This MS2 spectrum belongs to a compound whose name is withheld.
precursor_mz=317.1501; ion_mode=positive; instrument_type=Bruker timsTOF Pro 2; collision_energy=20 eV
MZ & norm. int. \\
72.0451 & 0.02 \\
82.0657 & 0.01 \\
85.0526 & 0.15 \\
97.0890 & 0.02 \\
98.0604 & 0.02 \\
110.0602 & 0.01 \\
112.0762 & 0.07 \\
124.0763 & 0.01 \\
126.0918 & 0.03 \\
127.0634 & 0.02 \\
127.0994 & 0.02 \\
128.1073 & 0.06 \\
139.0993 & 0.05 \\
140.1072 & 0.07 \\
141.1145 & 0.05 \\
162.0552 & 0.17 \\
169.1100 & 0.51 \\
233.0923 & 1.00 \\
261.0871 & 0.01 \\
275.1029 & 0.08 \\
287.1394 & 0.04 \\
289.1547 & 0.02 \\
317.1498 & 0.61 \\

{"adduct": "[M+H]+", "neutral_mass": "316.1423", "fragments": "233.0923 C12H13N2O3+; 169.1100 C9H15NO2+; 162.0552 C9H8NO2+", "formula": "C17H20N2O4", "rdbe": "9", "groups": "amide; methoxy; nitrile; benzene ring; morpholine", "smiles": "C1COCC(C2CC2)N1C(=O)COc1ccc(C#N)c(OC)c1", "name": "4-[2-(3-cyclopropylmorpholin-4-yl)-2-oxoethoxy]-2-methoxybenzonitrile"}
